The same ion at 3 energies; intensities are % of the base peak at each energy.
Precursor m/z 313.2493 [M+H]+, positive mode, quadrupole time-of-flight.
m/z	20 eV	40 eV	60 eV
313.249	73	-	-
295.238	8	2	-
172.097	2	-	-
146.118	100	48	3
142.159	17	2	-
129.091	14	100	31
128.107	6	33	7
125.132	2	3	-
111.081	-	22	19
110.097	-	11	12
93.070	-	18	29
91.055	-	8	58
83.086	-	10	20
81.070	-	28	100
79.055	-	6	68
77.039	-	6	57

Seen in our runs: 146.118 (C7H16NO2+) tops the low-energy scan, 81.070 (C6H9+) tops the high-energy scan.
Note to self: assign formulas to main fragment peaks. 146.118 C7H16NO2+, 142.159 C9H20N+, 129.091 C7H13O2+, 128.107 C7H14NO+, 111.081 C7H11O+, 110.097 C7H12N+, 93.070 C7H9+, 91.055 C7H7+. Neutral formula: C17H32N2O3. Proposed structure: CCC1(CNC(=O)NCC2(CO)CCOCC2)CCCCC1.
